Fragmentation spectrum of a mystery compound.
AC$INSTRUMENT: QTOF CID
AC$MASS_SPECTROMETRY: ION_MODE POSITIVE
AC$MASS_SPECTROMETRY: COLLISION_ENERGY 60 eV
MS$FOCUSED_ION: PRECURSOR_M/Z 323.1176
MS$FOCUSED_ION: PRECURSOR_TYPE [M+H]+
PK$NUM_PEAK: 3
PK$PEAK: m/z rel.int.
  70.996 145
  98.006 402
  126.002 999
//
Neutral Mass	322.1100
Precursor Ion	C14H19N4O3S+
Fragments	126.002 C5H4NOS+; 98.006 C4H4NS+
Formula	C14H18N4O3S
Rdbe	8
Groups	amide; morpholine; thiazole
Smiles	Cc1ncsc1C(=O)N1CCOCC1c1nnc(C(C)C)o1
